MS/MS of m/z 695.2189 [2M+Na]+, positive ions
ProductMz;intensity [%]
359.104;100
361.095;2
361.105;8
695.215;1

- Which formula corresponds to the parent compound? C16H20N2O4S
- Annotated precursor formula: C32H40N4NaO8S2+
- Instrument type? Bruker timsTOF Pro 2
- CE: 20 eV
- CCS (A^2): 253.4
